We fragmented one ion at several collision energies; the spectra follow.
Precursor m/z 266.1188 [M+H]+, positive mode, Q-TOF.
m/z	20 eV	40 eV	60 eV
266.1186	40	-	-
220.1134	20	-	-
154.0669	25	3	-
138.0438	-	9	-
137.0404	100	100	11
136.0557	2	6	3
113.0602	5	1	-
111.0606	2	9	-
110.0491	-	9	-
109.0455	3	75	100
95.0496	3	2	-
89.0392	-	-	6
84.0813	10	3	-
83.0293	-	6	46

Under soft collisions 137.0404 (C8H6FO+) leads; under hard collisions 109.0455 (C7H6F+) leads.
formula	C14H16FNO3
smiles	C1CC1C(C)(NC(=O)c1ccc(F)c(C)c1)C(=O)O
